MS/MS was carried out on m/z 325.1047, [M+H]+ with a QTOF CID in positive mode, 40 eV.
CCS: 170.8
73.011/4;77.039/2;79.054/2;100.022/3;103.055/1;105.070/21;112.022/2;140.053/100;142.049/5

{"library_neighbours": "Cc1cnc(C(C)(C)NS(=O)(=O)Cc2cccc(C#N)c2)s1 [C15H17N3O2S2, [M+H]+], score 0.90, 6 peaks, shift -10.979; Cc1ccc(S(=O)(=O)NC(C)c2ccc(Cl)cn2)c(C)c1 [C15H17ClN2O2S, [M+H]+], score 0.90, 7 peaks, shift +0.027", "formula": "C15H20N2O2S2", "smiles": "Cc1cccc(CS(=O)(=O)NC(C)(C)c2nc(C)cs2)c1"}
